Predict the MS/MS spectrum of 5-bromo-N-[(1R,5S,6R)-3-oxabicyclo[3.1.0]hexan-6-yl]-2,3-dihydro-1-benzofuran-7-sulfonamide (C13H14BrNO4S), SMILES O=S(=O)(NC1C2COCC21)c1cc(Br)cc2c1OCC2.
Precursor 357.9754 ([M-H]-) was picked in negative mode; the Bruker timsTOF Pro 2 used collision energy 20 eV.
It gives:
mz <- c(78.9191, 236.9932, 297.9547, 327.9646, 357.9751)
intensity <- c(53, 72, 24, 1000, 681)
Collision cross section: 171.1
